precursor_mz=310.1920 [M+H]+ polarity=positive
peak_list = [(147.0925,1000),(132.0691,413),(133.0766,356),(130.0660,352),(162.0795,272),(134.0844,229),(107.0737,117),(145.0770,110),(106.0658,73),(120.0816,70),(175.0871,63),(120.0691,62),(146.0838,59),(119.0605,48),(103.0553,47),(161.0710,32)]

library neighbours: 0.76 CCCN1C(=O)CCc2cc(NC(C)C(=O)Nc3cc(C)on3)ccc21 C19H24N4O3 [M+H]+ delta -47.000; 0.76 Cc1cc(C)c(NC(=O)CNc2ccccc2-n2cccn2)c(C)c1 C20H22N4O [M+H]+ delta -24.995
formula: C19H23N3O
smiles: CCCN1C(=O)CCc2cc(NCc3ccc(C)cn3)ccc21
instrument: Bruker timsTOF Pro 2
collision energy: 60 eV
ccs: 184.8
